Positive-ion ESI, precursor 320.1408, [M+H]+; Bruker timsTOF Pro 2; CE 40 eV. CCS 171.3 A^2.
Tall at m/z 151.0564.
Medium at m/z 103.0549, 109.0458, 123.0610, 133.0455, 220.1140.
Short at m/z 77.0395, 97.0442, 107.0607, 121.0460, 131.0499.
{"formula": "C16H18FN3O3", "smiles": "CCc1ccc(F)cc1C(=O)NC1COCC1Oc1cn[nH]c1"}
